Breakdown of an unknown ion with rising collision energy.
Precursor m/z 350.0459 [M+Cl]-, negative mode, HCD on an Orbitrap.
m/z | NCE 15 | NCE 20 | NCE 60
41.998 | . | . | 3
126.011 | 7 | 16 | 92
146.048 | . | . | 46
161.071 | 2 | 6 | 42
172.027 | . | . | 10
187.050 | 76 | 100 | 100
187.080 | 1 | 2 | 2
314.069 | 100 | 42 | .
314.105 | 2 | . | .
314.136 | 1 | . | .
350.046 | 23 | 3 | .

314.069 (C16H13ClN3O2-) rules the low-energy spectrum, and 187.050 (C10H7N2O2-) rules the high-energy one.
FORMULA: C16H14ClN3O2
SMILES: CN1C(=O)Cc2cc(NC(=O)Nc3cccc(Cl)c3)ccc21
